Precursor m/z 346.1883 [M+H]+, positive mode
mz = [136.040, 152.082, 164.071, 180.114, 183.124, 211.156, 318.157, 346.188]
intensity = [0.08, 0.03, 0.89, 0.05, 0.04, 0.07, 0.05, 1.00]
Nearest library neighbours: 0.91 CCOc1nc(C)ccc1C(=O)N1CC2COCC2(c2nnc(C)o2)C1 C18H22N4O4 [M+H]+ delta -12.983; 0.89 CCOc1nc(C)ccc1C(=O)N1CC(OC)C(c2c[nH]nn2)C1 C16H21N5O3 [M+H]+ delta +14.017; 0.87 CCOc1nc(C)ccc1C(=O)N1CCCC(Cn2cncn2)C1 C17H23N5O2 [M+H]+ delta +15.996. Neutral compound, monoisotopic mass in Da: 345.1801. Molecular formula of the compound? C17H23N5O3. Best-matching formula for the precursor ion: C17H24N5O3+. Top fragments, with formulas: 318.157 C15H20N5O3+; 164.071 C9H10NO2+; 136.040 C7H6NO2+. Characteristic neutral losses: C2H4 (ethylene) to 318.157. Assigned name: 2-ethoxy-N,4-dimethyl-N-{[(2S,3S)-3-(1H-1,2,4-triazol-5-yl)oxolan-2-yl]methyl}pyridine-3-carboxamide. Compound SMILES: CCOc1nccc(C)c1C(=O)N(C)CC1OCCC1c1ncn[nH]1. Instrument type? Bruker timsTOF Pro 2. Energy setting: 20 eV. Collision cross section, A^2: 180.5.
